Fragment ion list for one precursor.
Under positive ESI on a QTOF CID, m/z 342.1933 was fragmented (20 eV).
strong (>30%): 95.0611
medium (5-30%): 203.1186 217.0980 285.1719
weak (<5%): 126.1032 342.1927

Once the [M+H]+ adduct is accounted for, M = 342.1933 - 1.0073 = 341.1860 Da.
Formula: C18H23N5O2, +2.5 ppm, RDBE 10 (one of 32 candidates at 10 ppm).
Main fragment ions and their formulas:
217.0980 C12H13N2O2+, loss of C6H11N3
203.1186 C12H15N2O+, loss of C6H9N3O
95.0611 C5H7N2+, loss of C13H17N3O2
Explained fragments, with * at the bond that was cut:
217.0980 *C(=O)NC1CC(C)N(c2ccccc2)C1=O
95.0611 *Cc1cnn(C)c1
Answer: 1-methyl-1-[(1-methyl-1H-pyrazol-4-yl)methyl]-3-(5-methyl-2-oxo-1-phenylpyrrolidin-3-yl)urea; C18H23N5O2; CC1CC(NC(=O)N(C)Cc2cnn(C)c2)C(=O)N1c1ccccc1
